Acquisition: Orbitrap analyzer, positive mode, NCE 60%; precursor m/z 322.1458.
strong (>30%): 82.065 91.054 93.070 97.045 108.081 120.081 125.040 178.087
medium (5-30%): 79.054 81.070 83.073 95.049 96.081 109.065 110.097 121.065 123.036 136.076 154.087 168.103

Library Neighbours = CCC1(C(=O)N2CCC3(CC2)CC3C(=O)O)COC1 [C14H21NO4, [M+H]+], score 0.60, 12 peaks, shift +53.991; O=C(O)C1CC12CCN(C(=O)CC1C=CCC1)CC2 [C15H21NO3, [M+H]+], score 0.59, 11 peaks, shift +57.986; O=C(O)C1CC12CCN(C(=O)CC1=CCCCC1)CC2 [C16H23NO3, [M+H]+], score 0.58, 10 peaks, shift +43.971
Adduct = [M+H]+
Formula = C17H20FNO4
Smiles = COC(=O)C1CC12CCN(C(=O)COc1ccc(F)cc1)CC2
